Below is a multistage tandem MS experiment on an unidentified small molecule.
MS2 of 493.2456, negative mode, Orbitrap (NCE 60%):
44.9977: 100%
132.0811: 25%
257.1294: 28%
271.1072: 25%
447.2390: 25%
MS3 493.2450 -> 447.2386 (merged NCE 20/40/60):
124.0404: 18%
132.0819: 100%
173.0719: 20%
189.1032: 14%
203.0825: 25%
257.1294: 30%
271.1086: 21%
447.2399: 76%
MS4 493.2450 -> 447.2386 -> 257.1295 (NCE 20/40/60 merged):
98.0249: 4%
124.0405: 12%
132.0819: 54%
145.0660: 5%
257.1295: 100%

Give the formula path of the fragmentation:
C27H33N4O5- -(CH2O2)-> C26H31N4O3- -(C11H14N2O)-> C15H17N2O2-
How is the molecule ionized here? [M+HCOO]-
Formula: C26H32N4O3
Any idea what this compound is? 2-METHYL-N-(3-{4-[4-(3-METHYLPHENYL)PIPERAZINE-1-CARBONYL]-2-OXOPYRROLIDIN-1-YL}PHENYL)PROPANAMIDE
Give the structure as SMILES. Cc1cccc(N2CCN(C(=O)C3CC(=O)N(c4cccc(NC(=O)C(C)C)c4)C3)CC2)c1
